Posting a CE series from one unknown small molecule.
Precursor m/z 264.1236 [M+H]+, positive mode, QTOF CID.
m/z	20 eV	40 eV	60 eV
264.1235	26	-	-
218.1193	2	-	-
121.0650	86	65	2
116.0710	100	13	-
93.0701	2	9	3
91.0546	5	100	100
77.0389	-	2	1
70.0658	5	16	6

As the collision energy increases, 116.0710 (C5H10NO2+) gives way to 91.0546 (C7H7+) as the dominant ion.
fragments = 121.0650 C8H9O+, 116.0710 C5H10NO2+, 91.0546 C7H7+, 70.0658 C4H8N+
formula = C14H17NO4
smiles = COc1ccccc1CC(=O)N1CCCC1C(=O)O
